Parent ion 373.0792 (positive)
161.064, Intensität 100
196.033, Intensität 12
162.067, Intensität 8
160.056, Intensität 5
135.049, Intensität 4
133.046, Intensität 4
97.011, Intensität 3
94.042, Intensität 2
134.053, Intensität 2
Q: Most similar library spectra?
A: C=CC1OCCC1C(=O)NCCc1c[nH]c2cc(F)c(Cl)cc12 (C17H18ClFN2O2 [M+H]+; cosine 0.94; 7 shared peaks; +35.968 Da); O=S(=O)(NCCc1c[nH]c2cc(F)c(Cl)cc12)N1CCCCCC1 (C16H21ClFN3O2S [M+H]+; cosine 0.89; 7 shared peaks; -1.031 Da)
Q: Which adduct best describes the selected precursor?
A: [M+H]+
Q: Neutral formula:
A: C16H18ClFN2O3S
Q: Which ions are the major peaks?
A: 196.033 C10H8ClFN+; 160.056 C10H7FN+; 135.049 C5H11O2S+; 133.046 C9H6F+
Q: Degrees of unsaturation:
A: 8
Q: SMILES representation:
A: O=C(NCCc1c[nH]c2cc(F)c(Cl)cc12)C1CCCS(=O)(=O)C1
Q: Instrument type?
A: Bruker timsTOF Pro 2
Q: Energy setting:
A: 60 eV
Q: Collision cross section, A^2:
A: 178.9
